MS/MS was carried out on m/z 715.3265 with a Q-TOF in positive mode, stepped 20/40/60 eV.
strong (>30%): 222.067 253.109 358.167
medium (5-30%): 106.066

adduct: [2M+H]+
neutral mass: 357.1590
formula: C21H19N5O
rdbe: 15
groups: amide; benzene ring; pyridine; pyrazole; pyrimidine
smiles: c1(-c2ccnc3c(C(=O)N(C)CCc4ccncc4)cnn23)ccccc1
name: N-methyl-7-phenyl-N-[2-(pyridin-4-yl)ethyl]pyrazolo[1,5-a]pyrimidine-3-carboxamide
